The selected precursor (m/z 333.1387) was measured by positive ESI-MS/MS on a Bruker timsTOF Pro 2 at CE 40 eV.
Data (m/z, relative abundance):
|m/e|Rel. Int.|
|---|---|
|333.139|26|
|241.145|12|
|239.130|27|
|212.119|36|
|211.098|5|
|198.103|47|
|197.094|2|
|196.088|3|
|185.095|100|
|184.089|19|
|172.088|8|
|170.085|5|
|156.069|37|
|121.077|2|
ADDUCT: [M+H]+
PRECURSOR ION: C16H21N4O2S+
FORMULA: C16H20N4O2S
RDBE: 9
SMILES: CCS(=O)(=O)N1CCN(c2ccnc(-c3ccccc3)n2)CC1
NAME: 4-[4-(ethanesulfonyl)piperazin-1-yl]-2-phenylpyrimidine
